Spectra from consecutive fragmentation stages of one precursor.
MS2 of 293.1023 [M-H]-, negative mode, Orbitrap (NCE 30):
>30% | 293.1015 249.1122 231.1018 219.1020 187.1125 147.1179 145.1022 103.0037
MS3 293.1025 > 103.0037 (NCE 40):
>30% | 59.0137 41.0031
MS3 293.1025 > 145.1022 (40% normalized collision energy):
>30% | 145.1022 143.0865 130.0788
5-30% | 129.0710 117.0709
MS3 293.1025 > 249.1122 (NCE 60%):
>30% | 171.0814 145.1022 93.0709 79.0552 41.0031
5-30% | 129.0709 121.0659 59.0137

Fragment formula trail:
C15H17O6- -(C12H14O2)-> C3H3O4-
C15H17O6- -(C4H4O6)-> C11H13-
C15H17O6- -(CO2)-> C14H17O4-
FORMULA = C15H18O6
SMILES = CC1=CC23C(COC(=O)C2(O)CO)C(C(=O)O)=CC3C1C
NAME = Pentalenolactone O
